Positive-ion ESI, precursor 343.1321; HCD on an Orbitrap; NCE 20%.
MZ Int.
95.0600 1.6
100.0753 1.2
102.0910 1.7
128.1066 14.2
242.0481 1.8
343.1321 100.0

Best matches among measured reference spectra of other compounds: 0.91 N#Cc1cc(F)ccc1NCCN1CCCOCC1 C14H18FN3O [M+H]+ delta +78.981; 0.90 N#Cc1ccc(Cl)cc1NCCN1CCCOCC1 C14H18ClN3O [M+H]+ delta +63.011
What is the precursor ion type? [M+H]+
Molecular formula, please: C15H22N2O5S
Peak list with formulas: 128.1066 C7H14NO+
RDBE: 6
Report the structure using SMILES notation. Cc1cc(C(=O)O)ccc1S(=O)(=O)NCCN1CCCOCC1
